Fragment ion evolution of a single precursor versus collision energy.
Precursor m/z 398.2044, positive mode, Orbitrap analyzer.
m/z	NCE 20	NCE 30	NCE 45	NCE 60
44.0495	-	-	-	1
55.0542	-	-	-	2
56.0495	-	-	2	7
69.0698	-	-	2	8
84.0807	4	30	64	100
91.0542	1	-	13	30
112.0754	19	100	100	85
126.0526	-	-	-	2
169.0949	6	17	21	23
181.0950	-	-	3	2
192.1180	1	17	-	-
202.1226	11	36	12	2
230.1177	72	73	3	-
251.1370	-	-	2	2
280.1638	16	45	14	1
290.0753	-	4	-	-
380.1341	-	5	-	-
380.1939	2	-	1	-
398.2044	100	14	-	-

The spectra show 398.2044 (C20H27F3N3O2+) as the strongest signal at low energy, with 84.0807 (C5H10N+) taking its place at high energy.
Which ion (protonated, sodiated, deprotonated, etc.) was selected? [M+H]+
Top-ranked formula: C20H26F3N3O2
Connectivity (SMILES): O=C(C1CCCN(C(=O)Cc2ccccc2)C1)N1CCN(CC(F)(F)F)CC1
